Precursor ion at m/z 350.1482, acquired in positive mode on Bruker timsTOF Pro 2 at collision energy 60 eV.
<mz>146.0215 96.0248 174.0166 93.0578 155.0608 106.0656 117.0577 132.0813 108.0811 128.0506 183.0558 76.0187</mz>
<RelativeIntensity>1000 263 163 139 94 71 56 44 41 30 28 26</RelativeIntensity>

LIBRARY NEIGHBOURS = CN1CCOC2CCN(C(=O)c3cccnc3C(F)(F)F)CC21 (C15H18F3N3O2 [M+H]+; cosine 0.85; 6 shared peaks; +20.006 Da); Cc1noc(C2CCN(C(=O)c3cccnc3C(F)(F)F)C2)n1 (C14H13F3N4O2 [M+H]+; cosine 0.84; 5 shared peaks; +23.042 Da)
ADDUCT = [M+H]+
FORMULA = C18H18F3N3O
PRECURSOR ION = C18H19F3N3O+
FRAGMENTS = 174.0166 C7H3F3NO+, 146.0215 C6H3F3N+, 93.0578 C6H7N+
SMILES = CN(c1ccccc1)C1CCN(C(=O)c2cccnc2C(F)(F)F)C1
NAME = N-methyl-N-phenyl-1-[2-(trifluoromethyl)pyridine-3-carbonyl]pyrrolidin-3-amine
